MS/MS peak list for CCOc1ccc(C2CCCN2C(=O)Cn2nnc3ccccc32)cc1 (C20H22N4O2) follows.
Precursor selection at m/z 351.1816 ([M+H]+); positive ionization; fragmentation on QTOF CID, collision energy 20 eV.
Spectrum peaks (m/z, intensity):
**minor, <5%** 295.181	226.123	111.068	278.152
**intermediate, 5-30%** 175.112 [C12H15O+]	232.133 [C14H18NO2+]	323.175	70.065 [C4H8N+]	135.081 [C9H11O+]	147.080 [C10H11O+]	173.107
**dominant, >30%** 351.182 [C20H23N4O2+]
Collision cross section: 187.9
